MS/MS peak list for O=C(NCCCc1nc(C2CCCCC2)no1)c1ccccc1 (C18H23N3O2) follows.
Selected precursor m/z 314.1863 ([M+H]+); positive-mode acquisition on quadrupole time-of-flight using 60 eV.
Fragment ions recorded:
77.039 100 C6H5+
105.034 46 C7H5O+
125.108 5 C7H13N2+
